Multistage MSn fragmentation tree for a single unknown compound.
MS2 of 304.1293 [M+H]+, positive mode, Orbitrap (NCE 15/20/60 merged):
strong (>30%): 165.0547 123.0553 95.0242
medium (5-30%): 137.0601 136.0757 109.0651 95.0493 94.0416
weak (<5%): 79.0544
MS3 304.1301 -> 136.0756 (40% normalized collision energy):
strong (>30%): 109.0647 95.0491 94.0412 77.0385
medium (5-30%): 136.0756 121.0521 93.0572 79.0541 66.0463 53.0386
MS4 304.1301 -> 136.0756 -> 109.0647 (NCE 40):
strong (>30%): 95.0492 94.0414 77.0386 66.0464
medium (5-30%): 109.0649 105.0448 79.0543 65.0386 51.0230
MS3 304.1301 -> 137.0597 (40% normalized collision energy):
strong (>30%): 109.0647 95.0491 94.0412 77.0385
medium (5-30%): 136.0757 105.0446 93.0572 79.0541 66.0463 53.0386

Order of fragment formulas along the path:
C15H18N3O4+ -(C7H8N2O3)-> C8H10NO+ -(CHN)-> C7H9O+
C15H18N3O4+ -(C7H9N3O2)-> C8H9O2+
Formula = C15H17N3O4
Smiles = O=C(NC(C(=O)O)c1ccc(OC)cc1)c1cnn(CC)c1
